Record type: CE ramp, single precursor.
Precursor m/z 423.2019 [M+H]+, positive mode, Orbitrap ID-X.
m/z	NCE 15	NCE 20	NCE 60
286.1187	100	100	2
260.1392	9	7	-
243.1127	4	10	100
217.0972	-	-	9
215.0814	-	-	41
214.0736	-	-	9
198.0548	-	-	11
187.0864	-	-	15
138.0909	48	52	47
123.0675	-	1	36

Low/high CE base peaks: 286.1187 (C15H16N3O3+) / 243.1127 (C14H15N2O2+).
Dominant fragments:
286.1187 C15H16N3O3+, 243.1127 C14H15N2O2+, 215.0814 C12H11N2O2+, 198.0548 C12H8NO2+, 187.0864 C11H11N2O+, 138.0909 C8H12NO+
What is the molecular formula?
C23H26N4O4
What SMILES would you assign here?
CCOc1ccc(-c2ccc(=O)n(CCNC(=O)Nc3cc(C)ccc3OC)n2)cc1
